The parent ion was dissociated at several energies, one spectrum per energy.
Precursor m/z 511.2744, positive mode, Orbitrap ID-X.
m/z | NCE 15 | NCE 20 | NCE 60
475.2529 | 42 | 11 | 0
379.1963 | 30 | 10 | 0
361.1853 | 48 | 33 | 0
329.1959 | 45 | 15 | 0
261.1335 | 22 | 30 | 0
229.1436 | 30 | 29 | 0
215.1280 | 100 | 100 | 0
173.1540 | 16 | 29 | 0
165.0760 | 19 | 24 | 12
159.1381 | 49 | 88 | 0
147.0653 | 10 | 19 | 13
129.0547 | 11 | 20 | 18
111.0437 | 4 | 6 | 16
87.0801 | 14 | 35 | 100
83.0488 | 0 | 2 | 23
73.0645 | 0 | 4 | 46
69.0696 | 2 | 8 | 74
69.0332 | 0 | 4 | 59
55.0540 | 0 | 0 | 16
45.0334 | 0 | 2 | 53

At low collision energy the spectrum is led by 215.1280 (C11H19O4+); at high energy, 87.0801 (C5H11O+) takes over.
Question: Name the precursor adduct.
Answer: [M+H]+
Question: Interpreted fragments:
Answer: 475.2529 C23H39O10+, 379.1963 C17H31O9+, 361.1853 C17H29O8+, 329.1959 C17H29O6+, 261.1335 C12H21O6+, 229.1436 C12H21O4+, 215.1280 C11H19O4+, 173.1540 C10H21O2+
Question: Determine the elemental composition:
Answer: C23H42O12
Question: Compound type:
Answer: Organic acids and derivatives > Peptidomimetics > Depsipeptides
Question: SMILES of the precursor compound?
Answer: O(C(=O)C(OC(=O)C(O)C(C)CC)C(C)C)C(C(=O)OCC(O)C(O)C(O)C(O)CO)C(C)CC
